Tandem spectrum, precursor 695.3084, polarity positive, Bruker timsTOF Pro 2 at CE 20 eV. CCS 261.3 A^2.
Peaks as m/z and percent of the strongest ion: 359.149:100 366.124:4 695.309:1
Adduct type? [2M+Na]+. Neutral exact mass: 336.1586. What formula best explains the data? C19H20N4O2. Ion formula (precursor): C38H40N8NaO4+.
